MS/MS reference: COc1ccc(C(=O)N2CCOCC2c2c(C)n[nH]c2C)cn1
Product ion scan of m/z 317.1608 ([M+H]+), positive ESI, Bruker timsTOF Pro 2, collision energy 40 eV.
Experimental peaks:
strong (>30%): 136.040 [C7H6NO2+]
medium (5-30%): 95.014 [C5H3O2+] 108.045 [C6H6NO+] 139.087 [C7H11N2O+] 179.082 [C9H11N2O2+]
weak (<5%): 80.050 [C5H6N+] 232.109
Collision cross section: 180.3
